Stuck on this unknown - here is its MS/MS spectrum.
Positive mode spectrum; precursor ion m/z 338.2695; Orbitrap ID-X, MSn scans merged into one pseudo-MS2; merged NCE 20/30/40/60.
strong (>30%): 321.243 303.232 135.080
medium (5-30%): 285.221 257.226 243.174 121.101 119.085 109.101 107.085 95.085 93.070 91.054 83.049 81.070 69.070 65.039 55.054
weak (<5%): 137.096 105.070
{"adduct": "[M+NH4]+", "formula": "C20H32O3", "name": "DITERPENE DERIV 329", "smiles": "CC1=CC(=O)CC2C1(C)CCC(C)C2(C)CCC(C)CC(=O)O", "main_family": "Asteraceae"}
